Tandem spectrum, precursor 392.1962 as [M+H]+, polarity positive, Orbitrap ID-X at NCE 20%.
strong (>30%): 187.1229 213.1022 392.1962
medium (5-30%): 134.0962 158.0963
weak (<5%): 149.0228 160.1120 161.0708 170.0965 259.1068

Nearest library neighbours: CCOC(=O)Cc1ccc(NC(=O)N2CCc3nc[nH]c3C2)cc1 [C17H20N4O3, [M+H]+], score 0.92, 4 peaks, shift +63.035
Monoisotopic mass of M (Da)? 391.1896
Candidate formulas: C14H31ClFN3O6 (+1.0 ppm), C18H25F4N3O2 (+1.6 ppm), C23H25N3O3 (-1.7 ppm); 38 CHNOPSFCl formulas within 5 ppm
Formula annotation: C23H25N3O3
Molecular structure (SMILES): c1c2c3c(cccc3n1C)CN(C(=O)Nc1ccc(CC(=O)OCC)cc1)CC2
Which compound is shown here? ETHYL 2-(4-{[(1-METHYL-1,3,4,6-TETRAHYDRO-5H-AZEPINO[5,4,3-CD]INDOL-5-YL)CARBONYL]AMINO}PHENYL)ACETATE
